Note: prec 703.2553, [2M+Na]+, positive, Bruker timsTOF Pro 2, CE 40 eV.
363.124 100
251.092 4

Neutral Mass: 340.1336
Formula: C18H17FN4O2
